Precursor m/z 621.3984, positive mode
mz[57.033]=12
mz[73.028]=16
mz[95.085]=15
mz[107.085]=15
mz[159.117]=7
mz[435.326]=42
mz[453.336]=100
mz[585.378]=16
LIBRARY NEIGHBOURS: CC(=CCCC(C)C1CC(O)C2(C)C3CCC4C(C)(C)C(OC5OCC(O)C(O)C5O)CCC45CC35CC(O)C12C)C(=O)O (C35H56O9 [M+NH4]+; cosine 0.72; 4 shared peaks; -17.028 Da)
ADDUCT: [M+H]+
CANDIDATE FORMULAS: C30H56F4O8 (0.0 ppm), C36H55ClF2N2O2 (-1.4 ppm), C35H56O9 (-2.1 ppm), C33H59Cl2FN2O3 (+3.9 ppm); 133 CHNOPSFCl formulas within 5 ppm
FORMULA: C35H56O9
FRAGMENTS: 585.378 C35H53O7+; 453.336 C30H45O3+; 435.326 C30H43O2+; 107.085 C8H11+; 73.028 C3H5O2+
CLASS: Lipids and lipid-like molecules > Steroids and steroid derivatives > Steroidal glycosides
GROUPS: alcohol; glycoside; steroid-type tetracycle
NAME: Cimigenol 3-O-beta-D-xylopyranoside
SMILES: CC1CC2OC3(OC2C(C)(C)O)C1C1(C)CCC24CC25CCC(OC2OCC(O)C(O)C2O)C(C)(C)C5CCC4C1(C)C3O
MAIN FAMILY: Ranunculaceae
INSTRUMENT: Orbitrap ID-X, MSn scans merged into one pseudo-MS2
COLLISION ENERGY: NCE 15/20/40/60 merged
